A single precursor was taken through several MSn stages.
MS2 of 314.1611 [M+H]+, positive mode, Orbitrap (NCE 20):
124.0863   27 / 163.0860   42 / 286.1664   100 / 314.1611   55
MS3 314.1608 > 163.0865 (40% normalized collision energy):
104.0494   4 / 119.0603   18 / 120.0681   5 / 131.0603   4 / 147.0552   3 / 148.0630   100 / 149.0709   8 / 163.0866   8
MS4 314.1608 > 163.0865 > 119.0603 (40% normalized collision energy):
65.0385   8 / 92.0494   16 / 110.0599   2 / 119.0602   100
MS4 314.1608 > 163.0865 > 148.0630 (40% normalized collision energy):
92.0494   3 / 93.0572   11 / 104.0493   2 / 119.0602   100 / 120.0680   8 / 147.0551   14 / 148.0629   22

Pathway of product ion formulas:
C16H20N5O2+ -(C7H9N3O)-> C9H11N2O+ -(C2H4O)-> C7H7N2+
C16H20N5O2+ -(C7H9N3O)-> C9H11N2O+ -(CH3)-> C8H8N2O+
1. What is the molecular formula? C16H19N5O2
2. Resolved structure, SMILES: COc1cc(N2CCN(c3nc(C)cc(C)n3)CC2=O)ccn1
3. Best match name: 4-(4,6-Dimethylpyrimidin-2-yl)-1-(2-methoxypyridin-4-yl)piperazin-2-one
